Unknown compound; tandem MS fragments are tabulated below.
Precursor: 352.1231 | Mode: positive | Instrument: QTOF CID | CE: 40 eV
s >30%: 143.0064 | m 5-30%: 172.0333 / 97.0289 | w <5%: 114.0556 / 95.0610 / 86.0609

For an [M+H]+ ion, the uncharged species has mass 352.1231 - 1.0073 = 351.1158 Da.
Taking C17H19ClFN3O2 from the 78 candidates at 10 ppm (+2.4 ppm error, RDBE 9).
Working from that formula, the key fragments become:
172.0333 C8H8ClFN+, loss of C9H12N2O2
143.0064 C7H5ClF+, loss of C10H15N3O2
Cleavage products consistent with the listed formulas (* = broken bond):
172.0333 *CNCc1cccc(Cl)c1F
143.0064 *Cc1cccc(Cl)c1F
Record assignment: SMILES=Fc1c(Cl)cccc1CNCC1CCOC1c1nc(C2CC2)no1; formula=C17H19ClFN3O2
